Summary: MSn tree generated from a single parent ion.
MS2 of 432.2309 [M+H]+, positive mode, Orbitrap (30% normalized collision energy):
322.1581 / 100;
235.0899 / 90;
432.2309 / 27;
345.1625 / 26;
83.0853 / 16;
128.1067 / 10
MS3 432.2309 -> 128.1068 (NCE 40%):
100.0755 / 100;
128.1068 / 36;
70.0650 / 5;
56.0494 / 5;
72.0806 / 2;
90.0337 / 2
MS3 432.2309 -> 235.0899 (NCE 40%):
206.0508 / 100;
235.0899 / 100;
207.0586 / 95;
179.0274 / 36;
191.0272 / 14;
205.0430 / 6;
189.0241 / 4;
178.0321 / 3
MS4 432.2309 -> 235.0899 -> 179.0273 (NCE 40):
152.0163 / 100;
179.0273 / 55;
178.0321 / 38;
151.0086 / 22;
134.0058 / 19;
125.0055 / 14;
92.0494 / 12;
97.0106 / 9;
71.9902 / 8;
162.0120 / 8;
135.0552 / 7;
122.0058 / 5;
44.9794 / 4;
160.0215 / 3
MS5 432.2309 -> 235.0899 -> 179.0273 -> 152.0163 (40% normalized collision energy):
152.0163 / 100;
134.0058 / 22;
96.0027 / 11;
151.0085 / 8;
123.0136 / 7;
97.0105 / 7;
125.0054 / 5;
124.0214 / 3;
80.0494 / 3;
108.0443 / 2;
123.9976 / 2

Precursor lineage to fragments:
C23H34N3O3S+ -(C16H20N2O2S)-> C7H14NO+
C23H34N3O3S+ -(C11H19NO2)-> C12H15N2OS+ -(C4H8)-> C8H7N2OS+ -(CHN)-> C7H6NOS+
{"formula": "C23H33N3O3S", "smiles": "CCOc1cccc2sc(N(CCCN3CCOCC3)C(=O)C3CCCCC3)nc12"}
